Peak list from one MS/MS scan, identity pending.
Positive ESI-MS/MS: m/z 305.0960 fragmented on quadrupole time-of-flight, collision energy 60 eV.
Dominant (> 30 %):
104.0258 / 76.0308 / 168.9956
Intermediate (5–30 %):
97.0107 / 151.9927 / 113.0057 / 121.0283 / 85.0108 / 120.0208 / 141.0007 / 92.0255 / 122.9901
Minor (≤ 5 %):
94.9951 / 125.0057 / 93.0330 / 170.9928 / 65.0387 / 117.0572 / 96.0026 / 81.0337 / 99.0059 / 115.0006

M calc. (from [M+H]+): 305.0960 - 1.0073 = 304.0887 Da
Taking C15H16N2O3S from the 59 candidates at 10 ppm (+1.8 ppm error, RDBE 9).
Sub-formulas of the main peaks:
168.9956 C7H5O3S+, loss of C8H12N2
151.9927 C7H4O2S+, loss of C8H13N2O
141.0007 C6H5O2S+, loss of C9H12N2O
113.0057 C5H5OS+, loss of C10H12N2O2
104.0258 C7H4O+, loss of C8H13N2O2S
97.0107 C5H5S+, loss of C10H12N2O3
76.0308 C6H4+, loss of C9H13N2O3S
Annotated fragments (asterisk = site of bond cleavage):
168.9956 *C(=O)c1ccccc1S(*)(=O)=O
151.9927 *CS(=O)(=O)c1ccccc1*
141.0007 *c1ccccc1S(*)(=O)=O
104.0258 *C(=O)c1ccccc1*
Solution: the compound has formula C15H16N2O3S and SMILES CCS(=O)(=O)c1ccccc1C(=O)N(C)c1ccccn1.
